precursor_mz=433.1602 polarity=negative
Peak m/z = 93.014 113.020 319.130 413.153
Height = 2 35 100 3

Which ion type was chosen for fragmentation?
[M-H]-
If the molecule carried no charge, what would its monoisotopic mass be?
434.1667
Suggest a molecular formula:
C23H20F2N6O
Major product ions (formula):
413.153 C23H18FN6O-
Annotated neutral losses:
FH (hydrogen fluoride) to 413.153
Annotation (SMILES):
Fc1cccc(F)c1C(=O)Nc1ccc(Nc2ccc(-n3nc(C)c(C)c3C)nn2)cc1
Instrument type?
Orbitrap ID-X
Energy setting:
30% (normalized)
